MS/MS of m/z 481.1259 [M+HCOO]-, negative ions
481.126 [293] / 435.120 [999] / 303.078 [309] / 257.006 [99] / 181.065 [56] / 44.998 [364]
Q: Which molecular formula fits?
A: C22H25ClO7
Q: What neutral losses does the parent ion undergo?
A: CH2O2 (formic acid from the adduct) to 435.120
Q: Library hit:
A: Ertugliflozin
Q: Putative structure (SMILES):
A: CCOc1ccc(Cc2cc(C34OCC(CO)(O3)C(O)C(O)C4O)ccc2Cl)cc1
Q: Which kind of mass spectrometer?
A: Orbitrap ID-X
Q: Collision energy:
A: stepped or merged NCE 15/20/60
